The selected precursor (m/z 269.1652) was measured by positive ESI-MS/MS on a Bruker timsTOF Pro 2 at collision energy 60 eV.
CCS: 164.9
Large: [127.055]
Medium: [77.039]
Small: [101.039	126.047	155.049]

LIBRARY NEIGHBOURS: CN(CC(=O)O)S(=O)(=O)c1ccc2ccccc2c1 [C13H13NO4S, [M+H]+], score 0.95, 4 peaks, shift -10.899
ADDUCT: [M+H]+
FORMULA: C17H20N2O
DIAGNOSTIC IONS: 77.039 = phenyl
GROUPS: amide, primary amine, benzene ring, piperidine
SMILES: NCC1CCN(C(=O)c2ccc3ccccc3c2)CC1
NAME: 1-[1-(naphthalene-2-carbonyl)piperidin-4-yl]methanamine
